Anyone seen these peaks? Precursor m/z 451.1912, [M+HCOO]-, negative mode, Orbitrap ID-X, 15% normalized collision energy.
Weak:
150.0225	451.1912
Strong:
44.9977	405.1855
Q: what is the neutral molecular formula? C21H30N2O4S. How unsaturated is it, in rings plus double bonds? 8. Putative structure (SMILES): O=C(CC1CC2CCC1C2)NCc1ccccc1CS(=O)(=O)N1CCOCC1.
